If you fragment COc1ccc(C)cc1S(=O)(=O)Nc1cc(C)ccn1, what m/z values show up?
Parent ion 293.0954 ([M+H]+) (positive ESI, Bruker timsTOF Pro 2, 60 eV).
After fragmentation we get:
m/z	I [%]
77.0393	28
78.0352	3
78.0469	10
79.0545	5
80.0504	64
91.0549	100
93.0443	2
93.0708	5
94.0416	3
105.0336	10
107.0502	3
108.0685	34
121.0656	4
168.0810	2
181.0765	4
182.0851	9
183.0922	7
195.0939	3
197.1086	7
211.0866	9
CCS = 163.1
